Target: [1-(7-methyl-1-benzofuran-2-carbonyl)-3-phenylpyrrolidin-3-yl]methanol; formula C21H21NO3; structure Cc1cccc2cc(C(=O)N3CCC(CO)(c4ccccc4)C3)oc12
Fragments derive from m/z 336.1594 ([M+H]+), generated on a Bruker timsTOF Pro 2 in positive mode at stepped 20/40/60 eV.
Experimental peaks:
mz,intensity,formula
159.0450,999,C10H7O2+
336.1599,511,C21H22NO3+
103.0550,392,C8H7+
77.0389,66,C6H5+
318.1496,63,C21H20NO2+
91.0549,49,C7H7+
143.0866,30,C11H11+
CCS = 183.0
